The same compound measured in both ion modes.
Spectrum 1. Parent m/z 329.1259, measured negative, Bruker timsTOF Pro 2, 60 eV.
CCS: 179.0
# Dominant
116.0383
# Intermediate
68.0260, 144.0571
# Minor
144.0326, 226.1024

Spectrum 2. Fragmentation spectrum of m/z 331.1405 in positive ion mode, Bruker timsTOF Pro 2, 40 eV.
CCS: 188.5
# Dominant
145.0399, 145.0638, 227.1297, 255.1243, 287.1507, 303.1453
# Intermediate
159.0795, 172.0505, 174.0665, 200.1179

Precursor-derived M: 330.1332 from 329.1259 as [M-H]-, 330.1332 from 331.1405 as [M+H]+.
Q: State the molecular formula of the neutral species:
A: C16H18N4O4
Q: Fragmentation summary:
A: from the [M+H]+ precursor, 303.1453 C15H19N4O3+; 287.1507 C15H19N4O2+; 255.1243 C14H15N4O+; 227.1297 C13H15N4+; 145.0638 C10H9O+
Q: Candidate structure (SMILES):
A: COCC1(C(=O)O)CCCN1C(=O)c1ccc(-n2cnnc2)cc1
Q: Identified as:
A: 2-(methoxymethyl)-1-[4-(4H-1,2,4-triazol-4-yl)benzoyl]pyrrolidine-2-carboxylic acid
